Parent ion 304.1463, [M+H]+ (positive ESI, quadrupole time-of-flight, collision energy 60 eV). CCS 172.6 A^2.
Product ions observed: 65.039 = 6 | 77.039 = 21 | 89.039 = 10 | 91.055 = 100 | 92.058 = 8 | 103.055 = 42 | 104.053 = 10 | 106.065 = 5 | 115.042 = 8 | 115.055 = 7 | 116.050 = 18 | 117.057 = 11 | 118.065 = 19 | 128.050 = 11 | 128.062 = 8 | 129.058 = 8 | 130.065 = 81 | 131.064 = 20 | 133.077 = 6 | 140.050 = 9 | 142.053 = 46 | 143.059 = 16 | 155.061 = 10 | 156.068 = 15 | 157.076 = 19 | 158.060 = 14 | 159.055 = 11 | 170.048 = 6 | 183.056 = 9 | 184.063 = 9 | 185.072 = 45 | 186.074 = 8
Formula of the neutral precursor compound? C16H18FN3O2
Which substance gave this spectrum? 2-(fluoromethyl)-4-[1-(2-methylphenyl)-1H-pyrazole-4-carbonyl]morpholine
Output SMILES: Cc1ccccc1-n1cc(C(=O)N2CCOC(CF)C2)cn1
